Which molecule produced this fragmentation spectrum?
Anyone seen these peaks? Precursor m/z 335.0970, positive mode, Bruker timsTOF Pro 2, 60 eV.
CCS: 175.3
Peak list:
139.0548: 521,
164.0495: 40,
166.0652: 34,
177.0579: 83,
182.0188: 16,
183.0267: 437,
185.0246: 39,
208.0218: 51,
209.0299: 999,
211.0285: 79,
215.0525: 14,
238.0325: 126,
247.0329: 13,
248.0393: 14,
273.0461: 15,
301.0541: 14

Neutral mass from [M+H]+: 335.0970 - 1.0073 = 334.0897 Da.
Formula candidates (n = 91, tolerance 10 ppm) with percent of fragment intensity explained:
C15H15FN4O2S -0.8 ppm, 98%
C10H16ClFN8S +1.8 ppm, 98%
C18H14N4OS +2.7 ppm, 98%
C10H15F5N4OS +3.1 ppm, 97%
Equal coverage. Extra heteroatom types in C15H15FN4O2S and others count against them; C18H14N4OS stands (+2.7 ppm, RDBE 14).
Annotated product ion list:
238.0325 C14H8NOS+, loss of C4H7N3
209.0299 C13H7NS+, loss of C5H8N3O
208.0218 C13H6NS+, loss of C5H9N3O
183.0267 C12H7S+, loss of C6H8N4O
Confirmed: Cn1ccc(NC(=O)c2ccccc2Sc2ccccc2C#N)n1 (C18H14N4OS).
